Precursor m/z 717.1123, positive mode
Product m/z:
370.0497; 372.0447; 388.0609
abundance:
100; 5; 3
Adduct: [2M+Na]+
Formula: C15H14ClN5OS
Precursor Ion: C30H28Cl2N10NaO2S2+
Fragments: 370.0497 C15H14ClN5NaOS+
Instrument: Bruker timsTOF Pro 2
Collision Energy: stepped 20/40 eV
Ccs: 257.9
